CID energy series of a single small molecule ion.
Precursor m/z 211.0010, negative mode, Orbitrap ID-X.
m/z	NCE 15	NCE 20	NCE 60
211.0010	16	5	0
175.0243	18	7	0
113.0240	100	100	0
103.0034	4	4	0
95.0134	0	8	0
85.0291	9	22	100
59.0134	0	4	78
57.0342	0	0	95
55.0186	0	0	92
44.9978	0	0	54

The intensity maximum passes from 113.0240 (C5H5O3-) at low energy to 85.0291 (C4H5O2-) at high energy.
Name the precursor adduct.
[M+Cl]-
Main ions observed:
175.0243 C6H7O6-; 113.0240 C5H5O3-; 85.0291 C4H5O2-; 59.0134 C2H3O2-; 57.0342 C3H5O-; 55.0186 C3H3O-; 44.9978 CHO2-
From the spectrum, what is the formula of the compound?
C6H8O6
What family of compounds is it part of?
Organoheterocyclic compounds > Lactones > Gamma butyrolactones
Can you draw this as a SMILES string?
O=CC(O)C1OC(=O)C(O)C1O
Identify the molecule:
D-Glucurono-3,6-lactone
Occurrence, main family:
Hominidae
